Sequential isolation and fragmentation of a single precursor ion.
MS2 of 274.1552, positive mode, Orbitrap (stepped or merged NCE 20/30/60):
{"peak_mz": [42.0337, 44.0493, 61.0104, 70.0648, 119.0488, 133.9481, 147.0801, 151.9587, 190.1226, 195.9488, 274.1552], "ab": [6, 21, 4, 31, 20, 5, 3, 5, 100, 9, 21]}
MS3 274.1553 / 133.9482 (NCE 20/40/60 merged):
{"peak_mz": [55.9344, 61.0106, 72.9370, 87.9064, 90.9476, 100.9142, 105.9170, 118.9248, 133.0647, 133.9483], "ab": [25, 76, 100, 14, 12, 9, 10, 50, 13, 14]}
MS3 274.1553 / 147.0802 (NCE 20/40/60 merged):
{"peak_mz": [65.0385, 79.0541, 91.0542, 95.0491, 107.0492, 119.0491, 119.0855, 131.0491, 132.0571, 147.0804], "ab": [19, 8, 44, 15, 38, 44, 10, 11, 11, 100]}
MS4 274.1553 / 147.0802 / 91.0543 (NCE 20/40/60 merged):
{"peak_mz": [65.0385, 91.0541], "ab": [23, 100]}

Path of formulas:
C15H20N3O2+, minus C5H9N3O gives C10H11O+, minus C3H4O gives C7H7+
ADDUCT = [M+H]+
FORMULA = C15H19N3O2
SMILES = Cc1nc(CN2CCC(c3ccc(O)cc3)CC2)no1
NAME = 4-{1-[(5-methyl-1,2,4-oxadiazol-3-yl)methyl]piperidin-4-yl}phenol
